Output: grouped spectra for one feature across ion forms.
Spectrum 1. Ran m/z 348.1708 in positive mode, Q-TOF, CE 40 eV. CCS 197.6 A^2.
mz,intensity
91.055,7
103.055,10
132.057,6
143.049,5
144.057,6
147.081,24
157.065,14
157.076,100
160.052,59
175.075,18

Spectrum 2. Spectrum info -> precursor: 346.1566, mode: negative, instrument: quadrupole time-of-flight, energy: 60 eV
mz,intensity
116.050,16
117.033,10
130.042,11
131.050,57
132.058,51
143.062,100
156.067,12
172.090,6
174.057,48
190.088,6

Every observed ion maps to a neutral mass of 347.1635 from 348.1708 as [M+H]+; 347.1639 from 346.1566 as [M-H]-.
Formula: C21H21N3O2
Fragments: from the [M+H]+ precursor, 175.075 C11H11O2+; 160.052 C8H6N3O+; 157.076 C10H9N2+; 157.065 C11H9O+; 147.081 C10H11O+
Smiles: COc1ccc(C2CC2C(=O)NCc2ncc(-c3ccccc3)[nH]2)cc1
